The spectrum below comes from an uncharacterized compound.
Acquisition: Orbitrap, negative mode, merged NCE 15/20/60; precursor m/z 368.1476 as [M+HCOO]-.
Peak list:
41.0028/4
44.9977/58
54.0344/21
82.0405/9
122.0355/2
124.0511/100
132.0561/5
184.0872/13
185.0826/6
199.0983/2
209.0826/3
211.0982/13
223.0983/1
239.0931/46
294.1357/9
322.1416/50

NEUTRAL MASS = 323.1495
PRECURSOR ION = C17H18N7O3-
FRAGMENTS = 322.1416 C16H16N7O-, 239.0931 C13H11N4O-, 211.0982 C12H11N4-, 124.0511 C5H6N3O-, 54.0344 C3H4N-
NEUTRAL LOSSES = CH2O2 (formic acid from the adduct) to 322.1416
FORMULA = C16H17N7O
RDBE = 12
GROUPS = alcohol, aniline nitrogen, pyridine, pyrimidine
SMILES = Cc1cc(N2CC(O)(c3cnnn3C)C2)nc(-c2ccccn2)n1
